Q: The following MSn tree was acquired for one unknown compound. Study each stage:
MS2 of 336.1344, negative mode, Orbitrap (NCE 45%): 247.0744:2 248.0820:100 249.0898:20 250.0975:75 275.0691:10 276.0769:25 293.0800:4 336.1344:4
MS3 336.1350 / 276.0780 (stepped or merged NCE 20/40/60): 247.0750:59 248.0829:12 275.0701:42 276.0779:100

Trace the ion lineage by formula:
C19H18N3O3-, minus C3H8O gives C16H10N3O2-
ADDUCT	[M-H]-
FORMULA	C19H19N3O3
SMILES	Cc1ccc2c(Nc3ccc(O)cc3)c(C(=O)OC(C)C)cnc2n1
NAME	PROPAN-2-YL 4-[(4-HYDROXYPHENYL)AMINO]-7-METHYL-1,8-NAPHTHYRIDINE-3-CARBOXYLATE
